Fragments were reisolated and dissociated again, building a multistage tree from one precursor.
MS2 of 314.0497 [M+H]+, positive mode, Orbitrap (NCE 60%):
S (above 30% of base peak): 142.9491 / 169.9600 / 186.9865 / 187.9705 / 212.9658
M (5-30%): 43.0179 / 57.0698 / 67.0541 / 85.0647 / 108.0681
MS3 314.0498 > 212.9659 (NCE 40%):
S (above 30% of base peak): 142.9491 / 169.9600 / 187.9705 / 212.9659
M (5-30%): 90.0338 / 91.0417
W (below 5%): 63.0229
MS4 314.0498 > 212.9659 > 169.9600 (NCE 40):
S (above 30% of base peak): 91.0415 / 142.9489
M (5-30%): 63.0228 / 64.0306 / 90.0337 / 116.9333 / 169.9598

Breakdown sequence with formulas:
C12H17BrN3O2+ -(C5H11NO)-> C7H6BrN2O+ -(CHNO)-> C6H5BrN+
1. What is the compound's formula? C12H16BrN3O2
2. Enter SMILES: Cc1nc(NC(=O)NCC2CCCO2)ccc1Br
